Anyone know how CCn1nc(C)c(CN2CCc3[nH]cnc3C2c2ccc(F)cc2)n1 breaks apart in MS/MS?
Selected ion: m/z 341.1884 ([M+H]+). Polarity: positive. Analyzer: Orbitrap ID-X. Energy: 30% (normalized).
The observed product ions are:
- dominant [>30%]: 124.0868 [C6H10N3+],189.0824 [C11H10FN2+]
- intermediate [5-30%]: 153.1135 [C7H13N4+],162.0713 [C10H9FN+]
- minor [<5%]: 172.0559 [C11H7FN+],203.0984 [C12H12FN2+]
